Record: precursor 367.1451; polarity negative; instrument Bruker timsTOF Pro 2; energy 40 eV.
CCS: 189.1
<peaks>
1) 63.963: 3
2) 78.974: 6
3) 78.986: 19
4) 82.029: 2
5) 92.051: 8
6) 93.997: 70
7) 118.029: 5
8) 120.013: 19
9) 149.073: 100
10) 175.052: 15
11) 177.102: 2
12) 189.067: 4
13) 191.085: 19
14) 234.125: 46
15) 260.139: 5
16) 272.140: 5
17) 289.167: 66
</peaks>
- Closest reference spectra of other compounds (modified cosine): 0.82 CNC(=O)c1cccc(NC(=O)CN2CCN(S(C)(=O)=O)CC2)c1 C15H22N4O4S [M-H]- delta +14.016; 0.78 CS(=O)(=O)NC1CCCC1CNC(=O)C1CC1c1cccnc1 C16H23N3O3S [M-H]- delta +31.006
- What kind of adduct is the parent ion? [M-H]-
- Based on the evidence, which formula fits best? C16H24N4O4S
- Write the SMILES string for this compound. O=S(C)(=O)N1CCCN(CC(=O)Nc2cccc(C(=O)NC)c2)CC1
